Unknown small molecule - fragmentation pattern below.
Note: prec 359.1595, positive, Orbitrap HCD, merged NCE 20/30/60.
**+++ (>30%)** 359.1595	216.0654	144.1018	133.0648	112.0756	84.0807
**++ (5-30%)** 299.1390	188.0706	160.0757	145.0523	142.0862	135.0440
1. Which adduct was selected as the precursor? [M+H]+
2. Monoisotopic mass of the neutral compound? 358.1529
3. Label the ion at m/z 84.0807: C5H10N+
4. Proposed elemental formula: C19H22N2O5
5. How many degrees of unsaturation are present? 10
6. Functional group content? ester, amide, methoxy, benzene ring, piperidine
7. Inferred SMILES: COC(=O)C1CCN(C(=O)Cc2cc(-c3ccc(OC)cc3)on2)CC1
